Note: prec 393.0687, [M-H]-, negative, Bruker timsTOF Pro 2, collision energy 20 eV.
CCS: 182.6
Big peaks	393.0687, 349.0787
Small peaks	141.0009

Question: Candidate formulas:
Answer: C17H16F5O3P (+0.6 ppm), C18H19ClN2O4S (+1.4 ppm), C13H19ClF4N2O3S (+4.8 ppm), C20H7FN8O (+8.4 ppm); 210 CHNOPSFCl formulas within 10 ppm
Question: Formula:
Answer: C18H19ClN2O4S
Question: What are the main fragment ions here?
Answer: 349.0787 C17H18ClN2O2S-; 141.0009 C6H5O2S-
Question: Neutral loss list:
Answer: CO2 (carbon dioxide) to 349.0787
Question: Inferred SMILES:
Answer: O=C(O)c1ccc(CN2CCN(S(=O)(=O)c3ccccc3)CC2)cc1Cl
